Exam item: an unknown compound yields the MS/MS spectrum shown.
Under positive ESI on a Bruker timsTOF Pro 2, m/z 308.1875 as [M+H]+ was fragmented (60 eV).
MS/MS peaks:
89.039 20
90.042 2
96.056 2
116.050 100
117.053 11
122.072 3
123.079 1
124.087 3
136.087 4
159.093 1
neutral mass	307.1797
precursor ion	C18H22N5+
formula	C18H21N5
smiles	N#Cc1cccc(CN2CCCC(c3nncn3C3CC3)C2)c1
